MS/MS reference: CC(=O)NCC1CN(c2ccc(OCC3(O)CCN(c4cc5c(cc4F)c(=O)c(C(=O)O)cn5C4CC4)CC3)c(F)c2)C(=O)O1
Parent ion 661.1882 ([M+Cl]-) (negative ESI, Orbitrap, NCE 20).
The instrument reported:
661.1862:100 267.0778:95[C15H11N2O3-] 581.2200:52[C30H31F2N4O6-] 223.0881:37[C14H11N2O-] 625.2082:12
